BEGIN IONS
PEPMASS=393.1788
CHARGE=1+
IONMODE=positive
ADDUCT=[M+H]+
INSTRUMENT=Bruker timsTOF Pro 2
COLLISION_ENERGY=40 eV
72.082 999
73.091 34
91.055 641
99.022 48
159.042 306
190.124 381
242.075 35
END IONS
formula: C21H23F3N2O2
groups: amide, benzene ring, trifluoromethyl
smiles: CC(C)C(NC(=O)Cc1ccccc1)C(=O)NCc1cccc(C(F)(F)F)c1
